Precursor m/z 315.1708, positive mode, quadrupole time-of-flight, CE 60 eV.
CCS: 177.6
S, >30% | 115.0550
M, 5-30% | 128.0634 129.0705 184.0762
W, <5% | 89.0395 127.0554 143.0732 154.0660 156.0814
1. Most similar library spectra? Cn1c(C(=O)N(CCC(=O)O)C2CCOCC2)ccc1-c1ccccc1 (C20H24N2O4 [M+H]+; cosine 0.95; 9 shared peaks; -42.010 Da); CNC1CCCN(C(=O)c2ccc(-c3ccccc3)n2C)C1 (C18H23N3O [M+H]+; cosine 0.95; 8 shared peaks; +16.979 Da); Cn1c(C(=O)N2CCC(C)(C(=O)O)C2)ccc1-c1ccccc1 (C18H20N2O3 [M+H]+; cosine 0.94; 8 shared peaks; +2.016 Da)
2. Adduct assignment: [M+H]+
3. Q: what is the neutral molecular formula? C18H22N2O3
4. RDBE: 9
5. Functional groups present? amide, alcohol, methoxy, benzene ring, pyrrolidine
6. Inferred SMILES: COC1CC(CO)N(C(=O)c2ccc(-c3ccccc3)n2C)C1
